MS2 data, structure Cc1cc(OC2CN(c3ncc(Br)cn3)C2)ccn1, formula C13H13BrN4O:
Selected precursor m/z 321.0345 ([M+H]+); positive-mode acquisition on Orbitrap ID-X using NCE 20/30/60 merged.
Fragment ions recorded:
above 30% of base peak: m/z 211.9820, 174.9499
5-30%: m/z 183.9505, 321.0345, 133.0632
below 5%: m/z 156.9395, 201.9611, 185.9660
